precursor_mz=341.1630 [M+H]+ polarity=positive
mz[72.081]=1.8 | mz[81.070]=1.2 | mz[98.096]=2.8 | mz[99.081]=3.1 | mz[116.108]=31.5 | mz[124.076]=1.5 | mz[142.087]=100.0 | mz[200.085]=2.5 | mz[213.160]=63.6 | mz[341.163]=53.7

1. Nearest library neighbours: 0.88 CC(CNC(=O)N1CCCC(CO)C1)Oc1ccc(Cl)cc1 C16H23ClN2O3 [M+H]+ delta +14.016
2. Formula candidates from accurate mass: C12H22F2N4O5 (-0.3 ppm), C17H25ClN2O3 (+1.0 ppm), C14H26ClFN2O4 (-2.3 ppm), C17H25ClF4 (-7.0 ppm); 47 CHNOPSFCl formulas within 10 ppm
3. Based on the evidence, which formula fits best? C17H25ClN2O3
4. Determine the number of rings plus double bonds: 6
5. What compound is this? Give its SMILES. C(CC)(CNC(=O)N1CCC(CO)CC1)Oc1ccccc1Cl
6. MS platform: Bruker timsTOF Pro 2
7. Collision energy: 20 eV
8. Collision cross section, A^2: 181.6
